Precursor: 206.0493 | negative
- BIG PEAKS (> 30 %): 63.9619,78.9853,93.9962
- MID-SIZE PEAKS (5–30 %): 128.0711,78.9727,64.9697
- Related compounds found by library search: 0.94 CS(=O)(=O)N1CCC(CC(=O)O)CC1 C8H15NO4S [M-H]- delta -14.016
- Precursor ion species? [M-H]-
- Formula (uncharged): C7H13NO4S
- Seeing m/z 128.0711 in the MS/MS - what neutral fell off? CH2O2S
- Which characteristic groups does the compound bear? carboxylic acid; sulfonamide; piperidine
- Enter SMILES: CS(=O)(=O)N1CCC(C(=O)O)CC1
- Which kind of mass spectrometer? Orbitrap ID-X
- Energy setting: 60% (normalized)
